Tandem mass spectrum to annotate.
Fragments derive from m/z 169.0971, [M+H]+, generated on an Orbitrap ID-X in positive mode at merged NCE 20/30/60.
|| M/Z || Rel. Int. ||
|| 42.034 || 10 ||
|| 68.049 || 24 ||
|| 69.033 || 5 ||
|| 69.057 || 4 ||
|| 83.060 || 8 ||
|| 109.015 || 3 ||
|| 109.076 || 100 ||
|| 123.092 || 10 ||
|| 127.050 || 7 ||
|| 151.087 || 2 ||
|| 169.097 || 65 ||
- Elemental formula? C8H12N2O2
- Which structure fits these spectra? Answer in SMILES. Cc1n[nH]c(C)c1CCC(=O)O
